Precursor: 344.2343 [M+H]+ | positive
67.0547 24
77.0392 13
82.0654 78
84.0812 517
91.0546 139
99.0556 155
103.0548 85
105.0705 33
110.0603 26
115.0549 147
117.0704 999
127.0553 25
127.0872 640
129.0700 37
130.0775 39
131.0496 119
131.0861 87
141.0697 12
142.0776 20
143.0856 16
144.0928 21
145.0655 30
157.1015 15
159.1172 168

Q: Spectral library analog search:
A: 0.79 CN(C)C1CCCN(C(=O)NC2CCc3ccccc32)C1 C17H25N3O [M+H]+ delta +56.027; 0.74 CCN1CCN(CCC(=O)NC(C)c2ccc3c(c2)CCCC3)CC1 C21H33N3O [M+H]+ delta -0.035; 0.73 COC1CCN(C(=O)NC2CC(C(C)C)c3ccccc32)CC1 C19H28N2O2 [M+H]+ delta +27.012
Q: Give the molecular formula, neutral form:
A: C20H29N3O2
Q: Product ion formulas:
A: 127.0872 C6H11N2O+, 117.0704 C9H9+, 84.0812 C5H10N+
Q: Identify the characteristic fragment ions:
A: 91.0546 = benzyl/tropylium, 84.0812 = tetrahydropyridinium (piperidine type)
Q: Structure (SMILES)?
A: CC1(C)CCC(CC(=O)NC2CCN(C(N)=O)CC2)c2ccccc21
Q: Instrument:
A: Bruker timsTOF Pro 2
Q: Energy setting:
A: 60 eV
Q: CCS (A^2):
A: 181.9
